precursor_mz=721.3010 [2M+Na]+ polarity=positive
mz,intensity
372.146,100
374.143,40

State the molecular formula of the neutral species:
C18H24ClN3O2
Which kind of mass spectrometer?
Bruker timsTOF Pro 2
Collision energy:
stepped 20/40/60 eV
Collision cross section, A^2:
278.2
